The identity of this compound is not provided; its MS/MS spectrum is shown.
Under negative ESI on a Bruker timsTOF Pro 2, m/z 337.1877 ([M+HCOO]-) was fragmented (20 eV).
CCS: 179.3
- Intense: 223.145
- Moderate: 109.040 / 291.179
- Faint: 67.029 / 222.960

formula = C15H24N4O2
smiles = O=C(CCn1cccn1)NC1CCCC1N1CCC(O)C1
